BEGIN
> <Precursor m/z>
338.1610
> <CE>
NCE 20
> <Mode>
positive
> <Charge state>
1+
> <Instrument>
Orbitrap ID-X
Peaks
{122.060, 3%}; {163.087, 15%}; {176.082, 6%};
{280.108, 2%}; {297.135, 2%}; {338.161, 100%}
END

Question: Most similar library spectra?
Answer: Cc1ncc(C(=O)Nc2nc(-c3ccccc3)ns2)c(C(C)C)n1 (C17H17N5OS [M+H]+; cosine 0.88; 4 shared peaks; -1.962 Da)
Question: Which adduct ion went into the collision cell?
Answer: [M+H]+
Question: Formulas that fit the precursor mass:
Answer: C14H24FNO7 (+0.1 ppm), C18H19N5O2 (-0.4 ppm), C13H20ClN9 (+2.1 ppm), C13H22F3N5S (-3.2 ppm); 18 CHNOPSFCl formulas within 5 ppm
Question: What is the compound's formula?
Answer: C18H19N5O2
Question: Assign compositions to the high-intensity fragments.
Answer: 176.082 C9H10N3O+, 163.087 C9H11N2O+
Question: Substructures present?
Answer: ester; benzene ring; pyrimidine
Question: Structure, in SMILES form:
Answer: Cc1ncc(C(=O)Oc2ccc(-c3ncn(C)n3)cc2)c(C(C)C)n1
